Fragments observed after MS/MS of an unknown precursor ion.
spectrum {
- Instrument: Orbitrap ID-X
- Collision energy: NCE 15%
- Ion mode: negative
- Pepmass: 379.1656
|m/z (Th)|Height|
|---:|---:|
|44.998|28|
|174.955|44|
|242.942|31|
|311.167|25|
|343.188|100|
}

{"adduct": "[M+Cl]-", "fragments": "343.188 C17H23N6O2-", "formula": "C17H24N6O2", "rdbe": "9", "groups": "methoxy, urea, pyridine", "smiles": "COCCC1(NC(=O)NCc2nc(-c3ccccn3)n[nH]2)CCCC1"}
